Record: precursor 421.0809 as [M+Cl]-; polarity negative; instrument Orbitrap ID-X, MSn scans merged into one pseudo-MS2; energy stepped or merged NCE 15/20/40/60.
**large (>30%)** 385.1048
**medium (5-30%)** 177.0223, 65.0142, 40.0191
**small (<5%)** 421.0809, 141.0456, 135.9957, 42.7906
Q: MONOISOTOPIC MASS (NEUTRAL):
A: 386.1121
Q: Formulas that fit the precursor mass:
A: C17H18ClF3N4O (-1.6 ppm), C12H24ClFN6OS2 (-2.7 ppm), C10H17F3N8O3S (+4.8 ppm); 79 CHNOPSFCl formulas within 5 ppm
Q: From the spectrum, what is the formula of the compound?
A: C17H18ClF3N4O
Q: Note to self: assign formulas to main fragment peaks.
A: 385.1048 C17H17ClF3N4O-, 177.0223 C9H6ClN2-, 141.0456 C9H5N2-, 65.0142 C3HN2-, 40.0191 C2H2N-
Q: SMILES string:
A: O=C(NCC1CCN(CC(F)(F)F)C1)c1cc(-c2ccccc2Cl)n[nH]1
